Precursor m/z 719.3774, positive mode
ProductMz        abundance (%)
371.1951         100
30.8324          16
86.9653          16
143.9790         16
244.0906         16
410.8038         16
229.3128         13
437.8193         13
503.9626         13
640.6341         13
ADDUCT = [2M+Na]+
FORMULA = C21H24N4O
INSTRUMENT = Bruker timsTOF Pro 2
COLLISION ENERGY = 60 eV
CCS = 277.3
